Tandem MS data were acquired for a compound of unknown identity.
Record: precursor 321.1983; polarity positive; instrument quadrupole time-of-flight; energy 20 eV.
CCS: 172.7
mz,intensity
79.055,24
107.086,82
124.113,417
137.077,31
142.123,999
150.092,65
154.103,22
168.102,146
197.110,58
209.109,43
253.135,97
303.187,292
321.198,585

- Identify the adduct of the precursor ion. [M+H]+
- Give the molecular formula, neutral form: C18H25FN2O2
- Structural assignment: C1CC2(C1)CC(O)CCN2C(=O)NCCc1ccc(F)cc1C
